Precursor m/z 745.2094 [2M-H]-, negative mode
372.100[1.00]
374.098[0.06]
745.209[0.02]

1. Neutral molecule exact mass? 373.1081
2. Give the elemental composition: C20H20ClNO4
3. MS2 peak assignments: 372.100 C20H19ClNO4-
4. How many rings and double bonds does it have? 11
5. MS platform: Bruker timsTOF Pro 2
6. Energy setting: 20 eV
7. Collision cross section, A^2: 269.0
